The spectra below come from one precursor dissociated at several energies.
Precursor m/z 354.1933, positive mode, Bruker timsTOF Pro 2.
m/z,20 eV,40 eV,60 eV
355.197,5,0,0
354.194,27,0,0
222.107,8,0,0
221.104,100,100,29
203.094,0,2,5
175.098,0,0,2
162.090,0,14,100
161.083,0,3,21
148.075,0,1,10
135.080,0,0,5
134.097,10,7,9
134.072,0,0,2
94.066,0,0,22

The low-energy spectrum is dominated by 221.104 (C10H13N4O2+), the high-energy spectrum by 162.090 (C10H12NO+).
{"adduct": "[M+H]+", "formula": "C19H23N5O2", "smiles": "CC(C)(OC(=O)CCc1c(C)nc2ncnn2c1C)c1ccc(C)nc1"}
